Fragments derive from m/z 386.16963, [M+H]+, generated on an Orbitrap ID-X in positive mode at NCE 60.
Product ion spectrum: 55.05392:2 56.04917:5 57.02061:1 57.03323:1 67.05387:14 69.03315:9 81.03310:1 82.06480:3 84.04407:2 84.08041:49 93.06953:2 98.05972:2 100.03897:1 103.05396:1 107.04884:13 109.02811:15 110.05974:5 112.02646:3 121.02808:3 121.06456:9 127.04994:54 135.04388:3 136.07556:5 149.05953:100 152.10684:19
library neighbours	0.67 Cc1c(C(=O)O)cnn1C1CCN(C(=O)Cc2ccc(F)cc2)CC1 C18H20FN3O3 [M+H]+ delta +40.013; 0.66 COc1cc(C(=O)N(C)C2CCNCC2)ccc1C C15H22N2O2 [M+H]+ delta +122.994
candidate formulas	C13H26ClF2N7S (-0.9 ppm), C17H27ClF3NO3 (-2.1 ppm), C20H23N3O5 (-3.7 ppm); 47 CHNOPSFCl formulas within 5 ppm
formula	C20H23N3O5
fragments	152.10684 C9H14NO+; 149.05953 C9H9O2+; 127.04994 C5H7N2O2+; 109.02811 C6H5O2+; 84.08041 C5H10N+
smiles	COc1cnc(OC2CCN(C(=O)C3Oc4ccccc4OC3C)CC2)nc1
